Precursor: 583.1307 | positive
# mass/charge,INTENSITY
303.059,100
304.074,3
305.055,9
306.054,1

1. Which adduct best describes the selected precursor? [2M+Na]+
2. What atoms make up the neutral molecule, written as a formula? C13H16N2OS2
3. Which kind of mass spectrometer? Bruker timsTOF Pro 2
4. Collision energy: 20 eV
5. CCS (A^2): 238.5
